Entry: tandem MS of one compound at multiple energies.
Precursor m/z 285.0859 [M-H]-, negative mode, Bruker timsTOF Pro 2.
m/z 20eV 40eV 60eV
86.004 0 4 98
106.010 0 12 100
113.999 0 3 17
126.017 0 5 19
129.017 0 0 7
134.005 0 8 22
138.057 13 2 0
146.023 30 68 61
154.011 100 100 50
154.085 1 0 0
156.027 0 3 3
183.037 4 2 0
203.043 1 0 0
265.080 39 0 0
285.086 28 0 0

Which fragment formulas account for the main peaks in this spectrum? 265.080 C13H11F2N2O2-; 154.011 C7H2F2NO-; 146.023 C6H3F3N-; 138.057 C7H8NO2-. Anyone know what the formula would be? C13H13F3N2O2. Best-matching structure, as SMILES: CC1CC1C(=O)NCC(=O)Nc1ccc(F)c(F)c1F. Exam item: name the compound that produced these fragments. 2-[(2-methylcyclopropyl)formamido]-N-(2,3,4-trifluorophenyl)acetamide.
